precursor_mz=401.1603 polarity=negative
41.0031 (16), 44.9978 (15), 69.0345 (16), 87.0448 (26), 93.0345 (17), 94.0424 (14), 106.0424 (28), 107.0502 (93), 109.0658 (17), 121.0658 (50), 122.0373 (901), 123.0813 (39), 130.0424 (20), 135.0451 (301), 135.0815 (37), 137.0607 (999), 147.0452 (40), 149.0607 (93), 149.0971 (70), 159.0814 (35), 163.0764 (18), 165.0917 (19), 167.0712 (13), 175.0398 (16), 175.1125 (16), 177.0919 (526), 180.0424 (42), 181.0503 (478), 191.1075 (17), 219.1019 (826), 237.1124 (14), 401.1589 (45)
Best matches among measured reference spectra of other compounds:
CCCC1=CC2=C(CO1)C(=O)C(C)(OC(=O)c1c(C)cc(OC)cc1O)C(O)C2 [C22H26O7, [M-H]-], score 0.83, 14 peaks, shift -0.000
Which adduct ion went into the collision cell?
[M-H]-
Which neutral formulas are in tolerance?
C22H26O7 (-0.7 ppm), C18H31ClN4S2 (-0.7 ppm), C13H28FN4O7P (-1.0 ppm), C16H27N4O6P (+1.9 ppm), C21H24F2N4S (-3.5 ppm); 63 CHNOPSFCl formulas within 5 ppm
Assigned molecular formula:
C22H26O7
Peak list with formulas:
219.1019 C13H15O3-; 181.0503 C9H9O4-; 177.0919 C11H13O2-; 149.0607 C9H9O2-; 137.0607 C8H9O2-; 135.0451 C8H7O2-; 122.0373 C7H6O2-; 107.0502 C7H7O-
How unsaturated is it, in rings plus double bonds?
10
Instrument:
Orbitrap ID-X, MSn scans merged into one pseudo-MS2
Collision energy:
stepped or merged NCE 20/30/40/60
